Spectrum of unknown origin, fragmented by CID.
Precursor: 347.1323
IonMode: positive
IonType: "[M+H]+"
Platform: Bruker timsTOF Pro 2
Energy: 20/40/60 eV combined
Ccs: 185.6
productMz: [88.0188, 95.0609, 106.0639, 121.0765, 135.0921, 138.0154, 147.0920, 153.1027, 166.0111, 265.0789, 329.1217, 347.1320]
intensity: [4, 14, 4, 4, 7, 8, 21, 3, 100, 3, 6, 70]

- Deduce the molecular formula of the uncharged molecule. C17H16F2N4O2
- Give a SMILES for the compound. Cn1cc(C2CN(C(=O)c3c(F)cc(C#N)cc3F)CC2CO)cn1
- Annotated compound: 3,5-difluoro-4-[(3S,4R)-3-(hydroxymethyl)-4-(1-methyl-1H-pyrazol-4-yl)pyrrolidine-1-carbonyl]benzonitrile
